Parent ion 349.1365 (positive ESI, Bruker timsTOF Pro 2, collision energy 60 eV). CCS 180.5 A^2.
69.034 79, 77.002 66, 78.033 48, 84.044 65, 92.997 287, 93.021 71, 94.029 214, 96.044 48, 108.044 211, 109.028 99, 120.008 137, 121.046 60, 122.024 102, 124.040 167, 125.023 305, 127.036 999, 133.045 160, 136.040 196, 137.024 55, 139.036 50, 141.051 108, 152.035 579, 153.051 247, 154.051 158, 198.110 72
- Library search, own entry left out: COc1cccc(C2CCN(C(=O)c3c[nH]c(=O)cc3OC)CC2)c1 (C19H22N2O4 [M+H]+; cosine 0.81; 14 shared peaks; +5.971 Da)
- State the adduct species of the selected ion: [M+H]+
- Molecular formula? C18H18F2N2O3
- Key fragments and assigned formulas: 153.051 C9H7F2+, 152.035 C7H6NO3+, 136.040 C7H6NO2+, 127.036 C7H5F2+, 124.040 C6H6NO2+, 108.044 C6H6NO+, 94.029 C5H4NO+, 92.997 C5HO2+
- Substructures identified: amide; methoxy; benzene ring; pyridine; piperidine; aryl fluoride
- SMILES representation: COc1cc(=O)[nH]cc1C(=O)N1CCC(c2c(F)cccc2F)CC1
